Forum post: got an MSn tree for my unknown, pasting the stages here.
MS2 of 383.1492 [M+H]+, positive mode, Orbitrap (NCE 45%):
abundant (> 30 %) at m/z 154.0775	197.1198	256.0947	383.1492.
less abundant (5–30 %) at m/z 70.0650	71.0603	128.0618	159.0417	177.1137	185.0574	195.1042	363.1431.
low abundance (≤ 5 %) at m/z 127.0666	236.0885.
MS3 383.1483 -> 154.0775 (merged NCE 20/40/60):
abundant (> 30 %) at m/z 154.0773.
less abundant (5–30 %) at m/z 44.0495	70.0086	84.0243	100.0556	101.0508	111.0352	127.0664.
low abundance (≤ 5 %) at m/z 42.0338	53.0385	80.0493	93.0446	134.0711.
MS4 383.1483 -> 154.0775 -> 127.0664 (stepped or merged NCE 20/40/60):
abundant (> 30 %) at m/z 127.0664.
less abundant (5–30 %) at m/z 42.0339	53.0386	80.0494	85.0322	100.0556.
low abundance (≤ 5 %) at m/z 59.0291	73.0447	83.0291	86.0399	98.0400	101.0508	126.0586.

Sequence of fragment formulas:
C18H19F4N4O+ -(C11H10F3NO)-> C7H9FN3+ -(CHN)-> C6H8FN2+
Question: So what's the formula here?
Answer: C18H18F4N4O
Question: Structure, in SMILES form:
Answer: Cc1ncnc(N2CCN(C(=O)Cc3cccc(C(F)(F)F)c3)CC2)c1F
